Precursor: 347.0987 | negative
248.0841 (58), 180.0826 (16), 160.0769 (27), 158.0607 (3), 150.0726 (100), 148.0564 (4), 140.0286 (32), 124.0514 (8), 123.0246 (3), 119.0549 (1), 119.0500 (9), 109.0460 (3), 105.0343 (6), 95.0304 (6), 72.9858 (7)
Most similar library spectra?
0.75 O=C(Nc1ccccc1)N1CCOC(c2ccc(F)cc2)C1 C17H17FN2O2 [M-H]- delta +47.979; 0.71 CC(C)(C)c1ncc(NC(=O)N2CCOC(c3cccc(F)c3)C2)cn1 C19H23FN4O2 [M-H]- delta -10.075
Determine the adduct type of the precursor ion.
[M-H]-
Formula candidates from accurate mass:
C11H20F3N2O5P (-0.6 ppm), C16H17FN4O2S (+1.0 ppm), C14H24Cl2F2O3 (-3.1 ppm); 97 CHNOPSFCl formulas within 10 ppm
Proposed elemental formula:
C16H17FN4O2S
Deduce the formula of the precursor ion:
C16H16FN4O2S-
Identify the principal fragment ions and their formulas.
180.0826 C10H11FNO-; 160.0769 C10H10NO-; 150.0726 C9H9FN-; 140.0286 C5H6N3S-; 119.0500 C8H7O-
Functional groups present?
urea; benzene ring; morpholine; aryl fluoride
Can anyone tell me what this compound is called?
N-(5-cyclopropyl-1,3,4-thiadiazol-2-yl)-2-(4-fluorophenyl)morpholine-4-carboxamide
Best-matching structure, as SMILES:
n1nc(C2CC2)sc1NC(=O)N1CCOC(c2ccc(F)cc2)C1
Which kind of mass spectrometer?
Bruker timsTOF Pro 2
CE:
40 eV
Collision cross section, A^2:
188.1
